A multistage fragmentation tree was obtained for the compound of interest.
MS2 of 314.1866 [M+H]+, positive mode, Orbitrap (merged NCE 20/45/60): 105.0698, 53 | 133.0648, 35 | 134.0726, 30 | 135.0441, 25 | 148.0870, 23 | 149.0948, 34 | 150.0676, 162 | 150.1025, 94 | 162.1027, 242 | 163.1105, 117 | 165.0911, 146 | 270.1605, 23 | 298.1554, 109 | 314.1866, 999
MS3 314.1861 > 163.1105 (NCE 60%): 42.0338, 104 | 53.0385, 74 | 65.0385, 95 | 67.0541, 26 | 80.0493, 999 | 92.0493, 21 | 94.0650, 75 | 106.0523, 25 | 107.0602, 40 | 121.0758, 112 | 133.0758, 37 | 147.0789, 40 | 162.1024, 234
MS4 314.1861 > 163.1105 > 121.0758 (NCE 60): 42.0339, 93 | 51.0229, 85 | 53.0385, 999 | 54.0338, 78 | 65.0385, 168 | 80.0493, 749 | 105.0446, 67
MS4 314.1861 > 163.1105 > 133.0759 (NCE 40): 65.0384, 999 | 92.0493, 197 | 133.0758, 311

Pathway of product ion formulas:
C18H24N3O2+ -(C9H11O2)-> C9H13N3+ -(C2H4N)-> C7H9N2+
C18H24N3O2+ -(C9H11O2)-> C9H13N3+ -(CH4N)-> C8H9N2+
Question: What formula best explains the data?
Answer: C18H23N3O2
Question: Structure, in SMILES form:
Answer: COc1ccc(CCNc2nc(C)nc3c2CCC3)cc1OC
Question: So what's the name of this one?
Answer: N-[2-(3,4-dimethoxyphenyl)ethyl]-2-methyl-5H,6H,7H-cyclopenta[d]pyrimidin-4-amine
